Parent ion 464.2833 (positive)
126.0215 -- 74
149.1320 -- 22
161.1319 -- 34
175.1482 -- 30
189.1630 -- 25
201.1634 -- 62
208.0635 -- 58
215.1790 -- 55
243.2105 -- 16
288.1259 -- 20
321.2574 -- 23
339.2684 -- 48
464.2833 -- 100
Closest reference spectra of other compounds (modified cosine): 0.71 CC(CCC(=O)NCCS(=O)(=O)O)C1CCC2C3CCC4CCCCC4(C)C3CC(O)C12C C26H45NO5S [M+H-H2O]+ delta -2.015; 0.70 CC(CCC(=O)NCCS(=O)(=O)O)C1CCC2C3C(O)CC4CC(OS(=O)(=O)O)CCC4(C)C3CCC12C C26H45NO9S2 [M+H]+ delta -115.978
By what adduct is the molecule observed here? [M+H-2H2O]+
Suggest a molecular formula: C26H45NO6S
Key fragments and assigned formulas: 339.2684 C24H35O+; 215.1790 C16H23+; 208.0635 C7H14NO4S+; 201.1634 C15H21+; 126.0215 C2H8NO3S+
Loss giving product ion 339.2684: C2H7NO3S
Which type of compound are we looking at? Steroids and steroid derivatives / Bile acids, alcohols and derivatives
Where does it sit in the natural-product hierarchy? Terpenoids > Steroids
Can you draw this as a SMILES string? CC(CCC(=O)NCCS(=O)(=O)O)C1CCC2C3C(O)CC4CC(O)CCC4(C)C3CCC12C
Known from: Homo sapiens
MS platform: Orbitrap ID-X
Energy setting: NCE 20%
